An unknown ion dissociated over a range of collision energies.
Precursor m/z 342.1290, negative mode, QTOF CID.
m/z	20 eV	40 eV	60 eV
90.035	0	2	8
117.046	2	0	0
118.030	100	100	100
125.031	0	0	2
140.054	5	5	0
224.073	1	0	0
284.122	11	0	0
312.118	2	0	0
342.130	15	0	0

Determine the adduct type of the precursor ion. [M-H]-. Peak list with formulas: 284.122 C16H18N3S-, 118.030 C7H4NO-. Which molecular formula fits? C18H21N3O2S. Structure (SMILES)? CC(NC(=O)COc1ccc(C#N)cc1)c1nc(C(C)(C)C)cs1.
